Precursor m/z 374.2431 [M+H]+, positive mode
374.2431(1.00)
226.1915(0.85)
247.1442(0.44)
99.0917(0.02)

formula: C21H31N3O3
smiles: O=C(CN1CCN(C(=O)C(O)Cc2ccccc2)CC1)N1CCCCCC1
instrument: Orbitrap ID-X
collision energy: NCE 20%
